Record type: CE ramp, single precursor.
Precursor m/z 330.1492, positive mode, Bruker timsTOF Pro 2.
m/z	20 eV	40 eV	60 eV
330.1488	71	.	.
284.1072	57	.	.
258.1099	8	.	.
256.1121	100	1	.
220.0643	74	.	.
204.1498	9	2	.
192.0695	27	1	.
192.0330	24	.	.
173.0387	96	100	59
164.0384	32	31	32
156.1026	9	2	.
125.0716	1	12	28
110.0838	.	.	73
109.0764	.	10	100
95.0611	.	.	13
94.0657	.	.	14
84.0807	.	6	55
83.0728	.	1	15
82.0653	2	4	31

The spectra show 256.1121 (C11H18N3O2S+) as the strongest signal at low energy, with 109.0764 (C6H9N2+) taking its place at high energy.
adduct	[M+H]+
formula	C14H23N3O4S
smiles	CCOC(=O)C1CCCN(S(=O)(=O)c2c(C)nn(C)c2C)C1
